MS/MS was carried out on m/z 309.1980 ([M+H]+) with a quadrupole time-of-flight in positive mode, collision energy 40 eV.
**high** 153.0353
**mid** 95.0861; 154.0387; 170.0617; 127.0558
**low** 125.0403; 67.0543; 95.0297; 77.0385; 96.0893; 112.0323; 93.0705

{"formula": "C17H25FN2O2", "groups": "amide, methoxy, tertiary amine, benzene ring, aryl fluoride", "name": "N-{[1-(dimethylamino)cyclohexyl]methyl}-3-fluoro-4-methoxybenzamide", "smiles": "COc1ccc(C(=O)NCC2(N(C)C)CCCCC2)cc1F"}
